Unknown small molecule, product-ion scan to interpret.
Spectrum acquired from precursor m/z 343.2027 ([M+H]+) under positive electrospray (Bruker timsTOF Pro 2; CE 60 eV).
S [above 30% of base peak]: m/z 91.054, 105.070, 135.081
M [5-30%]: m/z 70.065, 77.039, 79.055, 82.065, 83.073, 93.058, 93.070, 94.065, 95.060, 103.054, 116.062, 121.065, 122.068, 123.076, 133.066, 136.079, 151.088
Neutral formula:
C20H26N2O3
Which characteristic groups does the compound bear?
amide, benzene ring, pyrrolidine
What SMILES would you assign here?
Cc1ccc(C(C)C)c(OCC(=O)N2CCCC2c2cc(C)on2)c1
